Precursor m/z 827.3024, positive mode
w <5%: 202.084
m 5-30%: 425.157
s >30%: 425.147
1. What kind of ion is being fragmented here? [2M+Na]+
2. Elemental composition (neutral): C24H22N2O4
3. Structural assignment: O=C(O)CNC(=O)c1ccc(NC(=O)c2ccccc2CCc2ccccc2)cc1
4. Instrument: Bruker timsTOF Pro 2
5. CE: 40 eV
6. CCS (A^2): 282.0
